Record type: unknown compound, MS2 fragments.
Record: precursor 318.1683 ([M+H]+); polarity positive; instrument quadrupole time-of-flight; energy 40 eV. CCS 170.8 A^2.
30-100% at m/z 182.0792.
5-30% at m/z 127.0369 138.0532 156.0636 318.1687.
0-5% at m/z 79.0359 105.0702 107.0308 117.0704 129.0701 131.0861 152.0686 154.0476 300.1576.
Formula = C16H22F3NO2
Smiles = CC(O)(CN1CCC(c2ccccc2CO)CC1)C(F)(F)F
